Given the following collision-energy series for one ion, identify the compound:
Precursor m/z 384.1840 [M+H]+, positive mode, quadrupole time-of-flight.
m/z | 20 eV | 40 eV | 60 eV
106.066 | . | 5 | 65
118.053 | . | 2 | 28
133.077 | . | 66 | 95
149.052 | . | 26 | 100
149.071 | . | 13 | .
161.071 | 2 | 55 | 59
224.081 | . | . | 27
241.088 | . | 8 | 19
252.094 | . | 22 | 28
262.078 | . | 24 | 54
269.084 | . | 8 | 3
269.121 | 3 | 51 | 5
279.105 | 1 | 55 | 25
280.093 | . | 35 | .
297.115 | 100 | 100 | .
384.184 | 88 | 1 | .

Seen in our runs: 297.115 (C16H14FN4O+) tops the low-energy scan, 149.052 (C8H6FN2+) tops the high-energy scan.
What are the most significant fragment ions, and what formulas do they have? 297.115 C16H14FN4O+; 279.105 C16H12FN4+; 269.121 C15H14FN4+; 252.094 C15H11FN3+; 241.088 C13H10FN4+; 161.071 C9H9N2O+; 149.071 C8H9N2O+; 149.052 C8H6FN2+
What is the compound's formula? C20H22FN5O2
Any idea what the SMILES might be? N#Cc1c(F)cccc1N1CCCC(c2n[nH]cc2C(=O)N2CCOCC2)C1
Identified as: 2-fluoro-6-{3-[4-(morpholine-4-carbonyl)-1H-pyrazol-3-yl]piperidin-1-yl}benzonitrile
